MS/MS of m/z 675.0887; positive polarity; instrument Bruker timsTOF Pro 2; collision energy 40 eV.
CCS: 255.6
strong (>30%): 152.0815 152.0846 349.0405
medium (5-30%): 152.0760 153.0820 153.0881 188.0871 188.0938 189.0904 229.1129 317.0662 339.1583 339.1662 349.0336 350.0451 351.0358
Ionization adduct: [2M+Na]+. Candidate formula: C14H15ClN2O3S. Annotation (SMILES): COc1cc(C)c(Cl)cc1S(=O)(=O)NCc1ccccn1.
